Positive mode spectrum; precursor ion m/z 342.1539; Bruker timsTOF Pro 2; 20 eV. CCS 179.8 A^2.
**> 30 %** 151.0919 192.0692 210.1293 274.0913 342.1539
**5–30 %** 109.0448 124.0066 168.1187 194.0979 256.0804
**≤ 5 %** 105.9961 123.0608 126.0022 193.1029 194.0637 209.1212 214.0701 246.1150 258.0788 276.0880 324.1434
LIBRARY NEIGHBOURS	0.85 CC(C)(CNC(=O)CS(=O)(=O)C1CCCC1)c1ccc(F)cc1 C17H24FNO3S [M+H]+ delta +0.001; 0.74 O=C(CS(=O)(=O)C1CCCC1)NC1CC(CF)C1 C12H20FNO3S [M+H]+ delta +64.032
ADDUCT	[M+H]+
FORMULA	C17H24FNO3S
PRECURSOR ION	C17H25FNO3S+
DIAGNOSTIC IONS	109.0448 = fluorobenzyl
SMILES	CC(C)(CNC(=O)CS(=O)(=O)C1CCCC1)c1cccc(F)c1
